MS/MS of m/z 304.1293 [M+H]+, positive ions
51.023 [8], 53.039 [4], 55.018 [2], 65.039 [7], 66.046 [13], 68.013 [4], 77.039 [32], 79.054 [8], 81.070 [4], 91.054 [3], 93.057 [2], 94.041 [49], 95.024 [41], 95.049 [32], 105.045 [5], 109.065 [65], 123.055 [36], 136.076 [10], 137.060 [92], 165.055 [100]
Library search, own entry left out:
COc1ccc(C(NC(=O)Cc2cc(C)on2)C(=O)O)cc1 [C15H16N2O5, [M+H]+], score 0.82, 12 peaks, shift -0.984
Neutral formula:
C15H17N3O4
Give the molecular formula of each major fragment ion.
165.055 C9H9O3+; 137.060 C8H9O2+; 109.065 C7H9O+
Identify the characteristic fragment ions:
77.039 = phenyl
Structural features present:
carboxylic acid; amide; methoxy; benzene ring; pyrazole
What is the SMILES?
CCn1cc(C(=O)NC(C(=O)O)c2ccc(OC)cc2)cn1
Which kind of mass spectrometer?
Orbitrap ID-X, MSn scans merged into one pseudo-MS2
CE:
stepped or merged NCE 15/20/40/60
